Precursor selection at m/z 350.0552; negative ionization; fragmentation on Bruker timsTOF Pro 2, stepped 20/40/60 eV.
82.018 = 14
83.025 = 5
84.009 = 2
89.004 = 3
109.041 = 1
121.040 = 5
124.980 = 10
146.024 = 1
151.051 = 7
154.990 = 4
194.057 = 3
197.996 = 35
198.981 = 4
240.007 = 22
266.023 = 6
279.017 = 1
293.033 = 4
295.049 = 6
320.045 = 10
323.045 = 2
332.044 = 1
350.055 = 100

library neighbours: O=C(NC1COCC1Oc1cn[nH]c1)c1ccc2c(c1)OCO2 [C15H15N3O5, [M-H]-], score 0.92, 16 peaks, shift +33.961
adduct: [M-H]-
formula: C15H14ClN3O5
smiles: O=C(NC1COCC1Oc1cn[nH]c1)c1cc(Cl)c2c(c1)OCO2
